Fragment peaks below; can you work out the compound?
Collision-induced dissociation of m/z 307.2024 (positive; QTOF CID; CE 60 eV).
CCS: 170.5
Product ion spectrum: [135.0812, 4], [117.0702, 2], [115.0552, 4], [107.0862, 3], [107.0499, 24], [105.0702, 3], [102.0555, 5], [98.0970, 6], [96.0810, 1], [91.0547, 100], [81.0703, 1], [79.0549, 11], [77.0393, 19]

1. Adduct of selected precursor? [M+H]+
2. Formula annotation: C17H26N2O3
3. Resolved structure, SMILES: O(CC)c1ccccc1CNC(=O)N1CCCC(OC)CC1
